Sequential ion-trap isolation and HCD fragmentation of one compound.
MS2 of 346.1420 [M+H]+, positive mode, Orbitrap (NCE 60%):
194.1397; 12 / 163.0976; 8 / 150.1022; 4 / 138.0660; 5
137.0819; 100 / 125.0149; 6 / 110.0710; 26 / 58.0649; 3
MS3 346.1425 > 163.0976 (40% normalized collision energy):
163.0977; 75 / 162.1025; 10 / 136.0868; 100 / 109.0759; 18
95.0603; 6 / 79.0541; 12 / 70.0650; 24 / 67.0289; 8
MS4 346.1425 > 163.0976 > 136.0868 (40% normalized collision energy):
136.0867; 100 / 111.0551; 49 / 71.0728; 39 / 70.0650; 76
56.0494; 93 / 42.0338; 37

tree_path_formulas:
C17H21ClN5O+ -(C9H10ClNO)-> C8H11N4+ -(CHN)-> C7H10N3+
- What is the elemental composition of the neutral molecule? C17H20ClN5O
- Write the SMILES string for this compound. CN1CCN(c2cc(NC(=O)Cc3ccc(Cl)cc3)ncn2)CC1
